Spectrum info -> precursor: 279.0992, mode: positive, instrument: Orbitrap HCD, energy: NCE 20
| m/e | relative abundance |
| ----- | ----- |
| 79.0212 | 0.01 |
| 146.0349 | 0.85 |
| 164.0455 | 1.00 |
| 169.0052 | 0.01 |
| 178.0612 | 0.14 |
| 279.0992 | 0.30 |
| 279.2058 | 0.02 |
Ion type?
[M+H]+
Neutral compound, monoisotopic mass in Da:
278.0916
Which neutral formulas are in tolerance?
C16H13F3O (+0.3 ppm), C14H10N6O (+1.1 ppm), C7H16F2N2O7 (-2.3 ppm), C8H17F3N2O3S (+2.6 ppm), C13H23ClS2 (-3.8 ppm); 17 CHNOPSFCl formulas within 5 ppm
Best-fit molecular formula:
C14H10N6O
2D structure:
O=C(Nc1ccc2cn[nH]c2c1)c1cnn2cccnc12
